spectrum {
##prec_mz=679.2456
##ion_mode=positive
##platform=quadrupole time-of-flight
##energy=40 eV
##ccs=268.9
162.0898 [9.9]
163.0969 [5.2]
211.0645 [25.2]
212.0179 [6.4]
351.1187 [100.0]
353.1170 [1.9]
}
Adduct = [2M+Na]+
Formula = C15H24N2O2S2
Smiles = CC(C)c1nc(CS(=O)C(C)C(=O)NC2CCCC2)cs1
